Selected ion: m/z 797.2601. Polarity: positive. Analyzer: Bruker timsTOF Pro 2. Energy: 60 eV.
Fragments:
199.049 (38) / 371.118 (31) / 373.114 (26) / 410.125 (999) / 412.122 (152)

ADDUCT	[2M+Na]+
FORMULA	C20H22ClN3O3
PRECURSOR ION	C40H44Cl2N6NaO6+
